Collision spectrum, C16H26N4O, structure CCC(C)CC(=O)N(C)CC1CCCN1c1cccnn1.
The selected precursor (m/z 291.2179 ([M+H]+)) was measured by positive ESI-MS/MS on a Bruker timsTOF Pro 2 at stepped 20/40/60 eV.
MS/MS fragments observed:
strong (>30%): 108.056 [C5H6N3+] 162.103 [C9H12N3+] 193.145 [C10H17N4+] 291.219 [C16H27N4O+]
medium (5-30%): 81.045 [C4H5N2+] 120.056 [C6H6N3+] 134.072 [C7H8N3+]
weak (<5%): 182.155 [C11H20NO+]
